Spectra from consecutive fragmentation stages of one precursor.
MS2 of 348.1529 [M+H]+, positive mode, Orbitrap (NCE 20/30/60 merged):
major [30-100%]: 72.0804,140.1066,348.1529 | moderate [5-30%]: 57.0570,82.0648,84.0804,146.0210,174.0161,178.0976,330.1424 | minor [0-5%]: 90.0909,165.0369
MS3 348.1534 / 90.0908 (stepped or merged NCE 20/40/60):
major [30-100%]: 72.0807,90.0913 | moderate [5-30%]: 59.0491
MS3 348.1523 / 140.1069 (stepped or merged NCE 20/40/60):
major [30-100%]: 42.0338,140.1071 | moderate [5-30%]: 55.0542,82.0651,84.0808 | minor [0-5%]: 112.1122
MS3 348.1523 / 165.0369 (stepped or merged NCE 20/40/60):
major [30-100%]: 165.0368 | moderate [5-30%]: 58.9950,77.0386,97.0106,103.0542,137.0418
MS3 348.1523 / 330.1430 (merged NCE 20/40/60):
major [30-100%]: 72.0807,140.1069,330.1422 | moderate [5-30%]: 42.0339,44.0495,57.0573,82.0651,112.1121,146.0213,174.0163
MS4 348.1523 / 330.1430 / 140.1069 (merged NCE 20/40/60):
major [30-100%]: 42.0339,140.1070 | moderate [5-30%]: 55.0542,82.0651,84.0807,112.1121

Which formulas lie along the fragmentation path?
C15H21F3N3O3+, minus C11H9F3N2O2 gives C4H12NO+
C15H21F3N3O3+, minus C7H7F3N2O2 gives C8H14NO+
C15H21F3N3O3+, minus H2O gives C15H19F3N3O2+, minus C7H5F3N2O gives C8H14NO+
Question: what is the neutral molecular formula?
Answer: C15H20F3N3O3
Question: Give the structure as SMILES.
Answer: C1(C)COCC(CO)(CNC(=O)c2ccnc(C(F)(F)F)c2)N1C
